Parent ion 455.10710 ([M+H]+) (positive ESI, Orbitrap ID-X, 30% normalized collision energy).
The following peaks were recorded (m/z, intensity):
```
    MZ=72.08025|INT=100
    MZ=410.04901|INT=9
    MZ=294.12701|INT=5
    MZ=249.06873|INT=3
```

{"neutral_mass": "454.0997", "precursor_ion": "C20H25Cl2N4O2S+", "fragments": "410.04901 C18H18Cl2N3O2S+, 294.12701 C14H20N3O2S+, 249.06873 C12H13N2O2S+, 72.08025 C4H10N+", "neutral_losses": "C2H7N (dimethylamine or ethylamine) to 410.04901", "formula": "C20H24Cl2N4O2S", "rdbe": "10", "groups": "amide; tertiary amine; thioether; benzene ring; pyrimidine; aryl chloride", "smiles": "CN(C)CCn1c2c(c(SCC(=O)Nc3ccc(Cl)c(Cl)c3)nc1=O)CCCC2"}
